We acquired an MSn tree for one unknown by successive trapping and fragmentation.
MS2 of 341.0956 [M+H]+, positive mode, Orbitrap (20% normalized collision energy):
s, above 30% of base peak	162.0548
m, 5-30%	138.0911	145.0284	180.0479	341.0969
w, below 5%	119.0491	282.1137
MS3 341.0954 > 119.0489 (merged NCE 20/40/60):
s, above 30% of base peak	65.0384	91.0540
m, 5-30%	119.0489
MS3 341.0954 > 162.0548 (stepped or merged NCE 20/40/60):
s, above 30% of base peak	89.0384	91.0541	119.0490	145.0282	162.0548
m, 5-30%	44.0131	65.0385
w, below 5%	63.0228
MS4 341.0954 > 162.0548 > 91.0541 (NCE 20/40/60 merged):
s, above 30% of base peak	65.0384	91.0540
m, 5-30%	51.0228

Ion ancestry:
C18H17N2O3S+ -(C10H10N2O2S)-> C8H7O+
C18H17N2O3S+ -(C9H9NOS)-> C9H8NO2+ -(C2HNO2)-> C7H7+
Formula	C18H16N2O3S
Smiles	Cc1cc(O)c(NC(=S)NC(=O)c2cc3ccccc3o2)cc1C
